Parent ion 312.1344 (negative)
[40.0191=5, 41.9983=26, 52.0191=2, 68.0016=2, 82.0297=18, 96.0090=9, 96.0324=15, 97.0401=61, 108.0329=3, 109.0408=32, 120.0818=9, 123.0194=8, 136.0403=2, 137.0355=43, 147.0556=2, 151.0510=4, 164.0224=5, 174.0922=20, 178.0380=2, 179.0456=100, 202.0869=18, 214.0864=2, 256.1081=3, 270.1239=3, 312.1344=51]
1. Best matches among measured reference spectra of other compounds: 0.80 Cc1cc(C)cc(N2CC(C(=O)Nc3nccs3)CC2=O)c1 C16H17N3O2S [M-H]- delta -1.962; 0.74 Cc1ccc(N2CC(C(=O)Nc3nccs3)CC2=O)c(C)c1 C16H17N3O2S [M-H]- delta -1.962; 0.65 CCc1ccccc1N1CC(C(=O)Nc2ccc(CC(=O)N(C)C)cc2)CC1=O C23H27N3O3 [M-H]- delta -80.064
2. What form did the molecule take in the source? [M-H]-
3. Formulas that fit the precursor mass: C14H23ClF3NO (-1.1 ppm), C17H22ClF2N (+2.5 ppm), C17H19N3O3 (-3.1 ppm), C8H21FN7O3P (-3.4 ppm), C10H24N3O6P (+4.5 ppm); 17 CHNOPSFCl formulas within 5 ppm
4. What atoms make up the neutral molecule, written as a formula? C17H19N3O3
5. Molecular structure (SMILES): CCc1ccc(N2CC(C(=O)Nc3cc(C)on3)CC2=O)cc1
6. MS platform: Orbitrap ID-X, MSn scans merged into one pseudo-MS2
7. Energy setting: NCE 20/30/40/60 merged
